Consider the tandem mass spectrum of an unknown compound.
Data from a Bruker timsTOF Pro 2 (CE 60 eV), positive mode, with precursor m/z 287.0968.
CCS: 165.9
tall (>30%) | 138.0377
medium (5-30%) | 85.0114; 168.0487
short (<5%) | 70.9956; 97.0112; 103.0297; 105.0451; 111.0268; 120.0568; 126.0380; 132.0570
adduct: [M+H]+
neutral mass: 286.0888
fragments: 168.0487 C8H10NOS+; 138.0377 C7H8NS+
formula: C14H14N4OS
smiles: N#Cc1cccnc1NCCc1nc2c(s1)COCC2
